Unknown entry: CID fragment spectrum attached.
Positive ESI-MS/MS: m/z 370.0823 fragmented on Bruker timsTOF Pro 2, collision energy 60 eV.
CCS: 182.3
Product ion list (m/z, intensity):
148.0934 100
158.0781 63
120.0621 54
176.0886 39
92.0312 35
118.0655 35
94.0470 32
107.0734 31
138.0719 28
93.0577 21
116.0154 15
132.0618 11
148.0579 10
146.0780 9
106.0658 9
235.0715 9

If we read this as [M+H]+, the neutral should be 370.0823 - 1.0073 = 369.0750 Da.
Taking C11H17F2N5O3S2 from the 138 candidates at 10 ppm (+2.5 ppm error, RDBE 5).
Fragment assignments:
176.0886 C8H12F2NO+, loss of C3H6N4O2S2
158.0781 C8H10F2N+, loss of C3H8N4O3S2
148.0934 C7H12F2N+, loss of C4H6N4O3S2
120.0621 C5H8F2N+, loss of C6H10N4O3S2
92.0312 C3H4F2N+, loss of C8H14N4O3S2
Structure: CS(=O)(=O)Nc1nnc(NC(=O)C2CCN(CC(F)F)CC2)s1 (C11H17F2N5O3S2).
Isomers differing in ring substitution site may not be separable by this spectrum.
